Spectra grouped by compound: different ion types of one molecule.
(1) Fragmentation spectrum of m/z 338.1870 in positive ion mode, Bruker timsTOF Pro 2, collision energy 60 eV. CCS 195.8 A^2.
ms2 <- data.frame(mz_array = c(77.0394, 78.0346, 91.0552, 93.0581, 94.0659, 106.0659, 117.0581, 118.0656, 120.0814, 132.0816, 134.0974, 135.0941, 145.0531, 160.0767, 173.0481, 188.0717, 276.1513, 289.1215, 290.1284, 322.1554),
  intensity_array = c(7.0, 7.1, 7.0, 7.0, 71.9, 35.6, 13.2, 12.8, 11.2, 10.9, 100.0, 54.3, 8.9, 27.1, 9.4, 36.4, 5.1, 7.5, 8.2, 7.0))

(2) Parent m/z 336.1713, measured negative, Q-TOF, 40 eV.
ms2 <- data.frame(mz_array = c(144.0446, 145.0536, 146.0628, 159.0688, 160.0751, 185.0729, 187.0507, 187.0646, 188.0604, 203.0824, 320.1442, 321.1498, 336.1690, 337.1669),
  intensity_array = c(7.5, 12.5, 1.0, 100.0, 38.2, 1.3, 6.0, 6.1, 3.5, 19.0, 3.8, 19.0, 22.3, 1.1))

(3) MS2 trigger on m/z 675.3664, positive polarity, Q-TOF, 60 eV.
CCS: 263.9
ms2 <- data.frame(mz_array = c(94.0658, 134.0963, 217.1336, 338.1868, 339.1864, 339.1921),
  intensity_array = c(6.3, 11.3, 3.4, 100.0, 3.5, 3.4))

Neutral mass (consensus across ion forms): 337.1797 from 338.1870 as [M+H]+; 337.1786 from 336.1713 as [M-H]-; 337.1796 from 675.3664 as [2M+H]+
1. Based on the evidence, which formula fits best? C20H23N3O2
2. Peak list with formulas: from the [2M+H]+ precursor, 338.1868 C20H24N3O2+, 217.1336 C13H17N2O+, 134.0963 C9H12N+, 94.0658 C6H8N+
3. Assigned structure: Cc1ccc(C(C)(C)NC(=O)c2ccc3c(c2)C(C)(C)C(=O)N3)cn1
